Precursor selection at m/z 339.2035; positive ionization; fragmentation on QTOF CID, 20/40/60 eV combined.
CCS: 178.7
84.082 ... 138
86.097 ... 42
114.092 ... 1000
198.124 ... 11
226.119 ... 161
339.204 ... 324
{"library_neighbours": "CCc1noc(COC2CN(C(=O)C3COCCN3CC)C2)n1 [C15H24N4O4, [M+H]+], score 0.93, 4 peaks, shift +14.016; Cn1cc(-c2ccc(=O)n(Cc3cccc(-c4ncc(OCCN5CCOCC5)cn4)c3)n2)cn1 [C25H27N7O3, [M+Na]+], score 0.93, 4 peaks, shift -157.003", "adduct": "[M+H]+", "formula": "C16H26N4O4", "precursor_ion": "C16H27N4O4+", "groups": "amide; tertiary amine; morpholine", "smiles": "CCN1CCOCC1C(=O)N1CC(OCc2nnc(C(C)C)o2)C1"}
